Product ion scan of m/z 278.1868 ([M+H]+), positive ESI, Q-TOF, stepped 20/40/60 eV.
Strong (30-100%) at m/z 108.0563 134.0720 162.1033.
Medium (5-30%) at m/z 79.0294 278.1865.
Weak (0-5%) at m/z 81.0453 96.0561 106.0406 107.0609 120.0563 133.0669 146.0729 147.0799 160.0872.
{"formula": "C15H23N3O2", "smiles": "c1cnc(N2CCC(OCC3CCCCO3)CC2)nc1"}
